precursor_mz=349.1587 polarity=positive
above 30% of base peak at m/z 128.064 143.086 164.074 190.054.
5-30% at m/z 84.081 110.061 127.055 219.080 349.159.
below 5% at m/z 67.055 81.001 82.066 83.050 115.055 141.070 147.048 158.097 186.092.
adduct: [M+H]+
formula: C18H24N2O3S
smiles: CS(=O)(=O)CC1CCN(C(=O)NCC2C3Cc4ccccc4C23)C1
instrument: Bruker timsTOF Pro 2
collision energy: 20/40/60 eV combined
ccs: 183.6
